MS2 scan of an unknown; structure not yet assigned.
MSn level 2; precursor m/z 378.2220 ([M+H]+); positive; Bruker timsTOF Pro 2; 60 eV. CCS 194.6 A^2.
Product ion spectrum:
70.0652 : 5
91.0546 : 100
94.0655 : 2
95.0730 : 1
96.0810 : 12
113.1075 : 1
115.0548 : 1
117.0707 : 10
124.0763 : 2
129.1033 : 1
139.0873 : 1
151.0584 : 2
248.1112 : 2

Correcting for [M+H]+, the parent compound comes out at 378.2220 - 1.0073 = 377.2147 Da.
formula_candidates=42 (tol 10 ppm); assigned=C20H31N3O2S; error=+2.7 ppm; rdbe=7
Main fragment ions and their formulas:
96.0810 C6H10N+, loss of C14H22N2O2S
91.0546 C7H7+, loss of C13H25N3O2S; benzyl/tropylium
70.0652 C4H8N+, loss of C16H24N2O2S
The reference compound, CC(C)NC(=O)CN1CCC(NC(=O)C(C)SCc2ccccc2)CC1, has the formula C20H31N3O2S.
